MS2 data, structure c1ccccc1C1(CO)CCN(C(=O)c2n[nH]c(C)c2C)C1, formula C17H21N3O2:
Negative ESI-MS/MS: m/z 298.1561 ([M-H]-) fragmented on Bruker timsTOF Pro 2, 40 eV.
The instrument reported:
ABUNDANT, >30%: 138.0678 [C6H8N3O-] 95.0614 [C5H7N2-] | LESS ABUNDANT, 5-30%: 120.0565 [C6H6N3-] | LOW ABUNDANCE, <5%: 268.1445 [C16H18N3O-]
CCS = 175.7
